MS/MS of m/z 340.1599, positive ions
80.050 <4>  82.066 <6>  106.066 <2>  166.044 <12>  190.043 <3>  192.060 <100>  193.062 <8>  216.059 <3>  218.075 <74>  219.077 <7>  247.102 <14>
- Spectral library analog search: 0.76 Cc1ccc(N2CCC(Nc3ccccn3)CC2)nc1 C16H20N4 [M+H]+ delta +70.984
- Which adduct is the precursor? [M+H]+
- Exact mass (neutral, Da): 339.1518
- Formula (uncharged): C18H21N5S
- State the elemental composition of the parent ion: C18H22N5S+
- Resolved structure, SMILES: Cc1cc2c(N3CCN(CCc4ccccn4)CC3)ncnc2s1
- MS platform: Bruker timsTOF Pro 2
- CE: 40 eV
- Collision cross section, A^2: 185.1
